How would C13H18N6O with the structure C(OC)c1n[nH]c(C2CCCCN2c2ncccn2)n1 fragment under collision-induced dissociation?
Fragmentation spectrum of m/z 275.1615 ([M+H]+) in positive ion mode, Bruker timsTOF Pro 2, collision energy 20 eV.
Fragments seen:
162.1031:100(C9H12N3+) 275.1623:67(C13H19N6O+) 148.0878:17(C8H10N3+) 215.1299:11 174.1035:5 180.1140:3(C9H14N3O+) 243.1356:3(C12H15N6+)
